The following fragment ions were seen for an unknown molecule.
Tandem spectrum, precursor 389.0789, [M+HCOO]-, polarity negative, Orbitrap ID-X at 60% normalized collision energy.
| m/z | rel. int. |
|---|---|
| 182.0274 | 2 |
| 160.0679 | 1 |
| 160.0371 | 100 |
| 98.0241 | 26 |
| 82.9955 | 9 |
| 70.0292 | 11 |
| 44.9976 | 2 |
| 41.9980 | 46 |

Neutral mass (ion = [M+HCOO]-): 389.0789 - 44.9982 = 344.0807 Da.
Taking C15H15F3N2O2S from the 56 candidates at 5 ppm (+0.2 ppm error, RDBE 8).
Observed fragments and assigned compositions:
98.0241 C4H4NO2-, loss of C12H12F3NO2S
70.0292 C3H4NO-, loss of C13H12F3NO3S
41.9980 CNO-, loss of C15H16F3NO3S; cyanate
Pieces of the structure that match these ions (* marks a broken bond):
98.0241 *C(=O)NCC(*)(C)O
70.0292 *NCC(*)(C)O
Assigned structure CC(O)(CNC(=O)Nc1cccc(C(F)(F)F)c1)c1cccs1; molecular formula C15H15F3N2O2S.
